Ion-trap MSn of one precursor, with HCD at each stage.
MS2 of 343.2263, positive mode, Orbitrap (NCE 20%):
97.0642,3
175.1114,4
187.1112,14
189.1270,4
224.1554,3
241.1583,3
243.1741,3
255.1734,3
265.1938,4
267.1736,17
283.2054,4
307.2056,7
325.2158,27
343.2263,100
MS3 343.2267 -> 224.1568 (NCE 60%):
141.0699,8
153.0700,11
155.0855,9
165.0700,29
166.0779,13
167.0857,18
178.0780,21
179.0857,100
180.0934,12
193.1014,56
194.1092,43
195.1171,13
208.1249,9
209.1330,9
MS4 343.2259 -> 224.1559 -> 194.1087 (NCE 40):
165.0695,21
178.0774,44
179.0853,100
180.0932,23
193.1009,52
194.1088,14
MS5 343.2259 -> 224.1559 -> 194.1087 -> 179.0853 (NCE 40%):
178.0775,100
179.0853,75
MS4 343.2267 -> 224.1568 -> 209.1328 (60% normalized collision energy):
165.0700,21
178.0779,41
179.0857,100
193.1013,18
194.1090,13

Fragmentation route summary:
C22H31O3+ -(C5H11O3)-> C17H20+ -(C2H6)-> C15H14+ -(CH3)-> C14H11+
C22H31O3+ -(C5H11O3)-> C17H20+ -(CH3)-> C16H17+
1. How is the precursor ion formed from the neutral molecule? [M+H]+
2. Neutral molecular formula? C22H30O3
3. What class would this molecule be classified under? Pregnane steroids
4. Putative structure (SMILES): CC(=O)C1(O)CCC2C3C=C(C)C4=CC(=O)CCC4(C)C3CCC21C
5. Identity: megestrol
